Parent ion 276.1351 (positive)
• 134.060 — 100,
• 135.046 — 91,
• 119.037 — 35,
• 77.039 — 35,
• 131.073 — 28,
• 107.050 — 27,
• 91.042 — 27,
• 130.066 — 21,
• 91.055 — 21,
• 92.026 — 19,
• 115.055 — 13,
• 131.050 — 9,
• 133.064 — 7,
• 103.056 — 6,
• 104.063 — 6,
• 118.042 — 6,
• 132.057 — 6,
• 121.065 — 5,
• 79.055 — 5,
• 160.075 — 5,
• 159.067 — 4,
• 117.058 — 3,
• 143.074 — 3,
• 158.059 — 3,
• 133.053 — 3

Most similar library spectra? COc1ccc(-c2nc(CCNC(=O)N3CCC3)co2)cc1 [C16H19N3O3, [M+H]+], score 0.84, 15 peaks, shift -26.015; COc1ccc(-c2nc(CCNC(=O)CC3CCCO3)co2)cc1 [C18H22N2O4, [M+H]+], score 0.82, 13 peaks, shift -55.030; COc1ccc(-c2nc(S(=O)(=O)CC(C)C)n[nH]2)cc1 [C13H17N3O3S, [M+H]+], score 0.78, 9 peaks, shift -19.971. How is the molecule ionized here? [M+H]+. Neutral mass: 275.1270. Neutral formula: C14H17N3O3. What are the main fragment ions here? 134.060 C8H8NO+; 131.073 C9H9N+; 130.066 C9H8N+; 107.050 C7H7O+; 77.039 C6H5+. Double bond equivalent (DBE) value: 8. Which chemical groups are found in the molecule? methoxy; urea; benzene ring. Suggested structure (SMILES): CNC(=O)NCCc1coc(-c2ccc(OC)cc2)n1. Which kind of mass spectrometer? Bruker timsTOF Pro 2. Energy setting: 60 eV. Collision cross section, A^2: 161.2.
